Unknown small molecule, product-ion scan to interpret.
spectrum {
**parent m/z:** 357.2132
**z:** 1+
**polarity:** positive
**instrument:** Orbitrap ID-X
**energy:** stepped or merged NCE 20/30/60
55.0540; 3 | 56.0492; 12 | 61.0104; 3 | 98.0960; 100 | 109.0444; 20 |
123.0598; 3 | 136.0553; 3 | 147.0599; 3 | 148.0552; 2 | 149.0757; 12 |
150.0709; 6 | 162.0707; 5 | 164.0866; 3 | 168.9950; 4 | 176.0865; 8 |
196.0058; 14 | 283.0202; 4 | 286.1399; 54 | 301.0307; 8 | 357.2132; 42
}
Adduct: [M+H]+
Formula: C22H26F2N2
Smiles: c1cc(F)cc2c1C(c1ccc(F)cc1)CCCN2CCN1CCCC1
